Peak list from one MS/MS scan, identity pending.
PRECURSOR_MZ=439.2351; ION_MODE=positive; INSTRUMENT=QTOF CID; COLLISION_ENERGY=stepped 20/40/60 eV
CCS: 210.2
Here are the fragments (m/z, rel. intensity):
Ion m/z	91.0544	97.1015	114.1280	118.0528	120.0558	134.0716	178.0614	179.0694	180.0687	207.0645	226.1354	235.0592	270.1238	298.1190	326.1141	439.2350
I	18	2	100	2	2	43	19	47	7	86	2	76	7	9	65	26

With [M+H]+ as the ion type, we get M = 439.2351 - 1.0073 = 438.2278.
114 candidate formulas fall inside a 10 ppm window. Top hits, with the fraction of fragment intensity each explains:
C22H35N2O5P -1.2 ppm, 99%
C23H35ClN2O4 -1.6 ppm, 99%
C24H30N4O4 +2.6 ppm, 100%
C22H32F2N4OS +3.0 ppm, 100%
Fragment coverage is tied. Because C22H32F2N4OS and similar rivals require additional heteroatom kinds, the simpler C24H30N4O4 is chosen (+2.6 ppm; RDBE 12).
Annotated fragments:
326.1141 C17H16N3O4+, loss of C7H15N
298.1190 C16H16N3O3+, loss of C8H15NO
270.1238 C15H16N3O2+, loss of C9H15NO2
178.0614 C8H8N3O2+, loss of C16H23NO2
134.0716 C7H8N3+, loss of C17H23NO4
114.1280 C7H16N+, loss of C17H15N3O4
91.0544 C7H7+, loss of C17H24N4O4; benzyl/tropylium
Pieces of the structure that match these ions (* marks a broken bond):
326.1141 *C(=O)Cn1nc2c(cc1=O)CN(C(=O)OCc1ccccc1)CC2
298.1190 *Cn1nc2c(cc1=O)CN(C(=O)OCc1ccccc1)CC2
178.0614 *C(=O)N1CCc2nn(*)c(=O)cc2C1
114.1280 *N1C(C)CCCC1C
Compound: CC1CCCC(C)N1C(=O)Cn1nc2c(cc1=O)CN(C(=O)OCc1ccccc1)CC2; Formula: C24H30N4O4
